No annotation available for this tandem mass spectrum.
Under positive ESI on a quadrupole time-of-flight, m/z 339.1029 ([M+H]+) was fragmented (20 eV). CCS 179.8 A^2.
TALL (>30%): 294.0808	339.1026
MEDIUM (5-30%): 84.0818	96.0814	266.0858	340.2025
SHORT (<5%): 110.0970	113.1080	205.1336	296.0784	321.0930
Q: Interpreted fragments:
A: 321.0930 C15H15ClFN4O+; 294.0808 C14H14ClFN3O+; 266.0858 C13H14ClFN3+; 96.0814 C6H10N+; 84.0818 C5H10N+
Q: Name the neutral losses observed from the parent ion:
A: H2O (water) to 321.0930; CH3NO (formamide (or NH3 + CO)) to 294.0808
Q: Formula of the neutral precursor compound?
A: C15H16ClFN4O2
Q: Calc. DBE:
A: 9
Q: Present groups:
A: lactam; primary amine; benzene ring; aryl fluoride; aryl chloride
Q: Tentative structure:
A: NC1CCCCN(Cc2nc(-c3cccc(Cl)c3F)no2)C1=O
